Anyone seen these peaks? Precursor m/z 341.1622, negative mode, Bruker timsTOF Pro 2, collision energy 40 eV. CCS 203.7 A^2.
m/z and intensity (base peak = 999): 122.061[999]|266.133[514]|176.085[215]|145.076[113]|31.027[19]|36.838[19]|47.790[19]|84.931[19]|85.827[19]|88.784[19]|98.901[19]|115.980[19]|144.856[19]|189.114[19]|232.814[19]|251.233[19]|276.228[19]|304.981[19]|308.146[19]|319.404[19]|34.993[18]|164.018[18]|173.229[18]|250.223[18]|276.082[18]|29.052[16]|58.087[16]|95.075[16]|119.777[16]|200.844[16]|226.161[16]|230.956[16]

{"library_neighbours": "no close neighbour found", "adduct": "[M-H]-", "candidate_formulas": "C18H22N4O3 (+0.8 ppm), C11H28ClN6O2P (-1.5 ppm), C13H23ClN8O (+3.3 ppm), C14H18N10O (+8.7 ppm); 49 CHNOPSFCl formulas within 10 ppm", "formula": "C18H22N4O3", "fragments": "176.085 C9H10N3O-; 145.076 C9H9N2-; 122.061 C7H8NO-", "groups": "amide; lactam; phenol; benzene ring; pyrazole", "smiles": "C1CC(C(=O)Nc2cc(C)ccc2O)C(c2cnn(C)c2)N(C)C1=O", "name": "N-(2-hydroxy-5-methylphenyl)-1-methyl-2-(1-methyl-1H-pyrazol-4-yl)-6-oxopiperidine-3-carboxamide"}
